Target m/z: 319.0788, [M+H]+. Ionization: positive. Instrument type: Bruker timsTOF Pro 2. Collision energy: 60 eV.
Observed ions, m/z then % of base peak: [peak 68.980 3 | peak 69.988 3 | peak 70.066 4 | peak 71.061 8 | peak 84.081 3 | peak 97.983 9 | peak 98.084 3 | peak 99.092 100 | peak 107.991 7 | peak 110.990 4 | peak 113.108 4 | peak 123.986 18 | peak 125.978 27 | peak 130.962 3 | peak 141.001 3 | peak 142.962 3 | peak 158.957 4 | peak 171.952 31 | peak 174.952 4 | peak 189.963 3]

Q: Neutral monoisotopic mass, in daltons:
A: 318.0708
Q: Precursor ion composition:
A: C12H19N2O4S2+
Q: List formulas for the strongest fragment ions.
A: 171.952 C5H2NO2S2+; 125.978 C5H2O2S+; 99.092 C5H11N2+; 97.983 C4H2OS+; 70.066 C4H8N+
Q: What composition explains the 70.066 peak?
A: C4H8N+
Q: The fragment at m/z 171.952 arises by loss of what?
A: C7H17NO2
Q: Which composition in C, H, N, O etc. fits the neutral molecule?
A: C12H18N2O4S2
Q: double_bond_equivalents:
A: 5
Q: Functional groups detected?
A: ester, methoxy, secondary amine, sulfonamide, piperazine, thiophene
Q: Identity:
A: methyl 3-[(2,3-dimethylpiperazin-1-yl)sulfonyl]thiophene-2-carboxylate
Q: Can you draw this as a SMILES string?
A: COC(=O)c1sccc1S(=O)(=O)N1CCNC(C)C1C
